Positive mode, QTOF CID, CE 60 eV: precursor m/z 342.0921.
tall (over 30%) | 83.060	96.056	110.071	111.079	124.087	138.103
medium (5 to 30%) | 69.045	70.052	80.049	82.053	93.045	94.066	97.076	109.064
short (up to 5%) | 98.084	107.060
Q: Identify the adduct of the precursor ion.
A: [M+H]+
Q: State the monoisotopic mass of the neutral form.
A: 341.0846
Q: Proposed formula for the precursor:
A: C14H17FN3O4S+
Q: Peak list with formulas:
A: 124.087 C6H10N3+, 96.056 C4H6N3+, 83.060 C4H7N2+
Q: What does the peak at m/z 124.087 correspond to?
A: C6H10N3+
Q: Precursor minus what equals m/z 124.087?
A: C8H7FO4S
Q: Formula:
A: C14H16FN3O4S
Q: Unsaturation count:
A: 8
Q: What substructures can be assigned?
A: carboxylic acid, aniline nitrogen, sulfonamide, benzene ring, pyrazole, aryl fluoride
Q: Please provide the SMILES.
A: CC(C)c1nn(C)cc1NS(=O)(=O)c1cccc(C(=O)O)c1F
